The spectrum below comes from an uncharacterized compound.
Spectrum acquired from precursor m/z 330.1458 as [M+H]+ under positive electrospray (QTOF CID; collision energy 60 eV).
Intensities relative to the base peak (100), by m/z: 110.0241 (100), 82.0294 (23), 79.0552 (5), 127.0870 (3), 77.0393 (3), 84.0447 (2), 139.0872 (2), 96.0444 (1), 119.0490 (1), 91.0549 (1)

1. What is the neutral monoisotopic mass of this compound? 329.1376
2. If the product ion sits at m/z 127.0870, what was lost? C11H9NO3
3. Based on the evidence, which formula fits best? C17H19N3O4
4. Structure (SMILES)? Cc1cc(CN(C)C(=O)CN2C(=O)C3C4C=CC(C4)C3C2=O)no1
